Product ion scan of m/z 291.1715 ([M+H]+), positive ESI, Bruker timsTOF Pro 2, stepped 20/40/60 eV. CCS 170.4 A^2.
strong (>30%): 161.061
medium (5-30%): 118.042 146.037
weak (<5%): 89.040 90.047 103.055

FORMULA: C16H22N2O3
SMILES: COc1cccc2cc(CNC(C(N)=O)C(C)(C)C)oc12
NAME: 2-{[(7-methoxy-1-benzofuran-2-yl)methyl]amino}-3,3-dimethylbutanamide
